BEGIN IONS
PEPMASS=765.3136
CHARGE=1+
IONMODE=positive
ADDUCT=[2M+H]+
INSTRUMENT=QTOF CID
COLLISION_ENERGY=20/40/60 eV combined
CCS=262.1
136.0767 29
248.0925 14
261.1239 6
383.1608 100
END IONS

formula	C21H22N2O5
rdbe	12
smiles	COc1ccccc1N1CC(C(=O)N2CCOc3cc(O)ccc3C2)CC1=O
